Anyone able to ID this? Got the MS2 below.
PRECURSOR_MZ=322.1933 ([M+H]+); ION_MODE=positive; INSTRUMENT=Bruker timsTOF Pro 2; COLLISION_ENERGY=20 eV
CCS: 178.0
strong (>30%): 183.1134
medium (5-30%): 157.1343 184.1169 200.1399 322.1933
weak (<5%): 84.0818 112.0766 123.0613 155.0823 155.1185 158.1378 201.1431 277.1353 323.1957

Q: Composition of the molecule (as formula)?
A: C17H24FN3O2
Q: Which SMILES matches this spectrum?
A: CCNC(=O)C1CCCN(C(=O)NC(C)c2cccc(F)c2)C1
